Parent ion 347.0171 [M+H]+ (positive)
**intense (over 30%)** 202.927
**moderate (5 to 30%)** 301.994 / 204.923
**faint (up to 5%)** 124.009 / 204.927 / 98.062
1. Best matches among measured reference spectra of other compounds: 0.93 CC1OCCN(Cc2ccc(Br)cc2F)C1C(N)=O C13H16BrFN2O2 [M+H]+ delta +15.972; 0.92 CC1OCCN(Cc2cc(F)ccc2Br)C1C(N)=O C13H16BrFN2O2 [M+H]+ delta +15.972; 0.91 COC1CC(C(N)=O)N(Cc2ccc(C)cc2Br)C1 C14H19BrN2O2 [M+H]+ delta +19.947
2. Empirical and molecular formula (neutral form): C13H16BrClN2O2
3. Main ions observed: 301.994 C12H14BrClNO+; 202.927 C7H5BrCl+; 124.009 C7H5Cl+; 98.062 C5H8NO+
4. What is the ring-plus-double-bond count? 6
5. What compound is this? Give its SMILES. C1(C)OCCN(Cc2ccc(Cl)cc2Br)C1C(N)=O
6. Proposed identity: (2R,3S)-4-[(2-bromo-4-chlorophenyl)methyl]-2-methylmorpholine-3-carboxamide
7. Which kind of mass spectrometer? Bruker timsTOF Pro 2
8. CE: 40 eV
9. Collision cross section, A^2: 164.1
